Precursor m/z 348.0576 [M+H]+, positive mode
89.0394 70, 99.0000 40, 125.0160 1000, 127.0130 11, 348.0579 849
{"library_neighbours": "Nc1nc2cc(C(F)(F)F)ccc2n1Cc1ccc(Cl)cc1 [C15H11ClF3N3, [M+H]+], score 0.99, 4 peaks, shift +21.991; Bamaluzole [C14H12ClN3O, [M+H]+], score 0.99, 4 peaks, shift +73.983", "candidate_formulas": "C13H9N5O7 (+0.4 ppm), C13H15ClFN3O3S (-1.0 ppm), C9H13F4N5OS2 (+1.6 ppm), C16H14ClN3O2S (+2.3 ppm), C13H18Cl2F3NS (+4.1 ppm); 107 CHNOPSFCl formulas within 10 ppm", "formula": "C16H14ClN3O2S", "fragments": "125.0160 C7H6Cl+, 89.0394 C7H5+", "diagnostic_ions": "125.0160 = chlorobenzyl", "rdbe": "11", "groups": "sulfone, benzene ring, pyrimidine, aryl chloride", "smiles": "CS(=O)(=O)c1ccc2ncnc(NCc3ccc(Cl)cc3)c2c1", "instrument": "Bruker timsTOF Pro 2", "collision_energy": "stepped 20/40/60 eV", "ccs": "185.2"}
